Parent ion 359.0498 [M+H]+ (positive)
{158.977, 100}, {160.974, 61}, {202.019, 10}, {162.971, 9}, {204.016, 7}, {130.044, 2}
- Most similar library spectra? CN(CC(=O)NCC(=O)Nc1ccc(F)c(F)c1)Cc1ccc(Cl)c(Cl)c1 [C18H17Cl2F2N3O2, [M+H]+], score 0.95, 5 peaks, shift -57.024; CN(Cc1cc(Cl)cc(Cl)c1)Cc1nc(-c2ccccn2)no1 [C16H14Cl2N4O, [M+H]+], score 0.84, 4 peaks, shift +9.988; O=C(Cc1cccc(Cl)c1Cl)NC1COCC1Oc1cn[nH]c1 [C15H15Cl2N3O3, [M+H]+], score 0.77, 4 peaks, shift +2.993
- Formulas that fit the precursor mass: C11H19ClN2O5S2 (+0.4 ppm), C14H16Cl2N4OS (+0.9 ppm), C16H13ClF2O5 (+1.6 ppm), C17H14N2O3S2 (-5.8 ppm), C13H17ClF2O5S (-7.8 ppm); 158 CHNOPSFCl formulas within 10 ppm
- Which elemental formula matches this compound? C14H16Cl2N4OS
- Looking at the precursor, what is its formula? C14H17Cl2N4OS+
- Which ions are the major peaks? 202.019 C9H10Cl2N+; 158.977 C7H5Cl2+
- Which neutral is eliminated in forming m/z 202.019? C5H7N3OS
- Enter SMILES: CCc1nnc(NC(=O)CN(C)Cc2ccc(Cl)cc2Cl)s1
- What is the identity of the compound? 2-{[(2,4-dichlorophenyl)methyl](methyl)amino}-N-(5-ethyl-1,3,4-thiadiazol-2-yl)acetamide
- MS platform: Bruker timsTOF Pro 2
- Collision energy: 40 eV
- CCS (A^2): 180.5
